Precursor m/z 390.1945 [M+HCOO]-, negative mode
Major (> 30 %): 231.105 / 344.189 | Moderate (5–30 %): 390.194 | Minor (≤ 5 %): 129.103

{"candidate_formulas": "C18H24FN5O (-0.6 ppm), C10H26ClF2N9 (-1.4 ppm), C21H23N5 (+2.8 ppm), C14H30ClF2N3O2 (-9.2 ppm); 27 CHNOPSFCl formulas within 10 ppm", "formula": "C18H24FN5O", "fragments": "344.189 C18H23FN5O-, 231.105 C12H12FN4-", "smiles": "CCC(C)(C)NC(=O)NC1CCc2nnc(-c3ccc(F)cc3)n2C1", "instrument": "Bruker timsTOF Pro 2", "collision_energy": "20 eV", "ccs": "196.8"}
